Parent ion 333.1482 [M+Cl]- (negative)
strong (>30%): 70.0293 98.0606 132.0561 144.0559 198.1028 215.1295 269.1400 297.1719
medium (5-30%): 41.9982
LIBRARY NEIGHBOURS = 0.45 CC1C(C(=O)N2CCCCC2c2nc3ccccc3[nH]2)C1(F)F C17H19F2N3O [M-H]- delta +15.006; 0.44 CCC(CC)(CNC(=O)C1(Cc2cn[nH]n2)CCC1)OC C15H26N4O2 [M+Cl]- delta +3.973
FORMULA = C17H22N4O
SMILES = O=C(NC1CCN(c2nc3ccccc3[nH]2)CC1)C1CCC1
INSTRUMENT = Orbitrap ID-X
COLLISION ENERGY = NCE 60
